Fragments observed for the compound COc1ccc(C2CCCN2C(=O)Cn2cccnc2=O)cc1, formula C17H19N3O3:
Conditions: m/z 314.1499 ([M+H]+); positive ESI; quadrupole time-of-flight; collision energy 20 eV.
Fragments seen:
314.151 100 C17H20N3O3+
137.035 81 C6H5N2O2+
176.108 68 C11H14NO+
178.123 42 C11H16NO+
163.112 17 C11H15O+
161.096 13 C11H13O+
121.065 12 C8H9O+
111.055 8 C5H7N2O+
109.040 8 C5H5N2O+
152.046 8 C6H6N3O2+
139.051 8 C6H7N2O2+
218.118 6 C13H16NO2+
70.066 5 C4H8N+
